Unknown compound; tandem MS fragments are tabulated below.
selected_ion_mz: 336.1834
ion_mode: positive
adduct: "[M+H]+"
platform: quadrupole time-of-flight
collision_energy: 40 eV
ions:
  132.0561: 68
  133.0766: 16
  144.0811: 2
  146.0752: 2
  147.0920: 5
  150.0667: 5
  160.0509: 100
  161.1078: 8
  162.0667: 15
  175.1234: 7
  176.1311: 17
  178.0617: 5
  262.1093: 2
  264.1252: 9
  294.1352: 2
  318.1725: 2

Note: [M+H]+ assumed; M = 336.1834 - 1.0073 = 335.1761 Da.
Within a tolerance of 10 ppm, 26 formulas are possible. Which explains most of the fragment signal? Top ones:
C17H26N3O2P -0.4 ppm, 94%
C18H26ClN3O -0.9 ppm, 91%
C16H22FN5O2 +1.1 ppm, 94%
C19H21N5O +4.5 ppm, 97%
C16H25N5OS -5.5 ppm, 92%
Going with C19H21N5O here - most fragments fit it, +4.5 ppm off, RDBE 12.
Sub-formulas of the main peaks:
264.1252 C15H14N5+, loss of C4H8O
176.1311 C11H16N2+, loss of C8H6N3O
162.0667 C8H8N3O+, loss of C11H14N2
161.1078 C10H13N2+, loss of C9H9N3O
160.0509 C8H6N3O+, loss of C11H16N2
133.0766 C8H9N2+, loss of C11H13N3O
132.0561 C7H6N3+, loss of C12H16N2O
Give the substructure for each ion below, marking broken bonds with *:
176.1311 *N1c2ccccc2N(C)CCC1C
162.0667 *C(=O)c1ccnc2c1ncn2C
160.0509 *C(=O)c1ccnc2c1ncn2C
132.0561 *c1ccnc2c1ncn2C
Solution: 2,5-dimethyl-1-{3-methyl-3H-imidazo[4,5-b]pyridine-7-carbonyl}-2,3,4,5-tetrahydro-1H-1,5-benzodiazepine (C19H21N5O), SMILES c1ccc2c(c1)N(C)CCC(C)N2C(=O)c1ccnc2c1ncn2C.
